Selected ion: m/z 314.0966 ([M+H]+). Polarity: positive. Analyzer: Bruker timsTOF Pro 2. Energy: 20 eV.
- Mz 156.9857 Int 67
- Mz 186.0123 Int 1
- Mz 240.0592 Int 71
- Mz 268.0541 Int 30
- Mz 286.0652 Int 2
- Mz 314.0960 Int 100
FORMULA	C15H17ClFNO3
SMILES	CCOC(=O)C1CCN(C(=O)c2cc(Cl)ccc2F)CC1
